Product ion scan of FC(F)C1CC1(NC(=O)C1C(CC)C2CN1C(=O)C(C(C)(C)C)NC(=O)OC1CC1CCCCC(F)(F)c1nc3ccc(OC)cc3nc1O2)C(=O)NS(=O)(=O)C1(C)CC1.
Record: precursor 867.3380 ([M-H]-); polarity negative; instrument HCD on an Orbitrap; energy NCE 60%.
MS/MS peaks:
61.9701/302 (NOS-); 63.9619/209 (O2S-); 78.9728/49 (HNO2S-); 79.9806/861 (H2NO2S-); 119.0166/100 (C4H7O2S-); 134.0274/1000; 155.0819/54; 173.0349/37; 174.0425/46; 211.0504/79; 212.0580/42; 227.0818/55; 231.0564/47; 253.0974/81; 317.1296/130; 337.1356/48
